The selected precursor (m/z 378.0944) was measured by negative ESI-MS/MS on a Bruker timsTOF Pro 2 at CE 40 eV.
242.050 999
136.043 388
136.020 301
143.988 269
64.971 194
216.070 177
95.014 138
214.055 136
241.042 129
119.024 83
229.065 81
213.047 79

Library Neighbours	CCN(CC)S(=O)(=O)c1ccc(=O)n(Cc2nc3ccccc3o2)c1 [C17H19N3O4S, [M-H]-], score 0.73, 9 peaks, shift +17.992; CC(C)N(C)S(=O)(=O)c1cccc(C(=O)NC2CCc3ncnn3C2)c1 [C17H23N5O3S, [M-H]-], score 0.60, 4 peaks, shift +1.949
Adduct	[M-H]-
Formula	C17H18FN3O4S
Groups	sulfonamide, benzene ring, pyridine, aryl fluoride
Smiles	CCN(CC)S(=O)(=O)c1ccc(=O)n(Cc2nc3cc(F)ccc3o2)c1
Name	N,N-diethyl-1-[(5-fluoro-1,3-benzoxazol-2-yl)methyl]-6-oxo-1,6-dihydropyridine-3-sulfonamide
